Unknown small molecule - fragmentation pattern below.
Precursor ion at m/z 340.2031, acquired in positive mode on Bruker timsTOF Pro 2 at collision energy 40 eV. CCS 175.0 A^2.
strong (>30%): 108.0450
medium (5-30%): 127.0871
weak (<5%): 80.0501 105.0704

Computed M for [M+H]+: 340.2031 - 1.0073 = 339.1958
Accurate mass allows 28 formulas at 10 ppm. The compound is C20H25N3O2 (+3.4 ppm, 10 rings plus double bonds).
The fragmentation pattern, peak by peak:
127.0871 C6H11N2O+, loss of C14H15NO
108.0450 C6H6NO+, loss of C14H20N2O
105.0704 C8H9+, loss of C12H17N3O2
80.0501 C5H6N+, loss of C15H20N2O2
Possible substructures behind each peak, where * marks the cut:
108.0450 *C(=O)c1cccn1C
105.0704 *CCc1ccccc1
80.0501 *c1cccn1C
Answer: C20H25N3O2, C1CCN(C(=O)c2cccn2C)CCN1C(=O)CCc1ccccc1
